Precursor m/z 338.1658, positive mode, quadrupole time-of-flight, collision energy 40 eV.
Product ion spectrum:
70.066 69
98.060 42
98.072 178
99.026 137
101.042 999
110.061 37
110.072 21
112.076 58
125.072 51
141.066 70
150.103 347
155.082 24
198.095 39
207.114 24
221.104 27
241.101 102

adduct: [M+H]+
neutral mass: 337.1572
precursor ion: C15H24N5O2S+
fragments: 150.103 C8H12N3+; 101.042 C5H9S+; 98.072 C4H8N3+
formula: C15H23N5O2S
rdbe: 7
groups: lactam, urea, thioether, pyrazole
smiles: Cn1ccc(N2CCCC(NC(=O)NCC3CCSC3)C2=O)n1
